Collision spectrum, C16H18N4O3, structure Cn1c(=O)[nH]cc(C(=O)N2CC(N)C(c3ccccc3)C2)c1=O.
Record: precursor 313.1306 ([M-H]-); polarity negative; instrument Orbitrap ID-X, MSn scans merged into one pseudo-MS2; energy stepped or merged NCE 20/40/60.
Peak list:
Major, over 30%: 313.1307 [C16H17N4O3-]
Moderate, 5 to 30%: 41.9981 [CNO-], 125.0356 [C5H5N2O2-]
Minor, up to 5%: 55.0297 [C2H3N2-]
